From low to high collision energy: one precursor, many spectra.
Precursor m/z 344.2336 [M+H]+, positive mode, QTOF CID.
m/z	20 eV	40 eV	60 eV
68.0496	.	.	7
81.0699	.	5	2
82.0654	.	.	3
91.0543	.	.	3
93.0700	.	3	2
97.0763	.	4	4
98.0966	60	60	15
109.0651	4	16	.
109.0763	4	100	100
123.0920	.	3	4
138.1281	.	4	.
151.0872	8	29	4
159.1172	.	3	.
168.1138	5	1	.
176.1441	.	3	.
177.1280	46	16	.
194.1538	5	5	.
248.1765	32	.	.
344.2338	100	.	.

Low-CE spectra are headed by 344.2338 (C20H30N3O2+); high-CE spectra are headed by 109.0763 (C6H9N2+).
1. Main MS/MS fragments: 248.1765 C14H22N3O+, 177.1280 C12H17O+, 151.0872 C8H11N2O+, 109.0763 C6H9N2+, 109.0651 C7H9O+, 98.0966 C6H12N+
2. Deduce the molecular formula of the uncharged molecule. C20H29N3O2
3. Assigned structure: CCc1ccc(C2CC(C)CCN2C(=O)CCc2cn(C)nc2C)o1
